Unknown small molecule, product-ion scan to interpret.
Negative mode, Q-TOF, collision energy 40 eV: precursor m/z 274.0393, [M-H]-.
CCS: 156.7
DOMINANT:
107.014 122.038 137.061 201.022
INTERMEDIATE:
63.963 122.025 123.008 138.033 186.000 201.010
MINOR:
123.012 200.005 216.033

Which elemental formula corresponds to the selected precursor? C10H12NO6S-
The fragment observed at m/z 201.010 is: C7H7NO4S-
What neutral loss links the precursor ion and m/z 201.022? C2H3NO2
Give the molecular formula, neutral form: C10H13NO6S
How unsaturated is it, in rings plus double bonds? 5
Please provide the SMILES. O=S(=O)(NCC(=O)O)c1ccc(OC)c(OC)c1
Record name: 2-(3,4-dimethoxybenzenesulfonamido)acetic acid
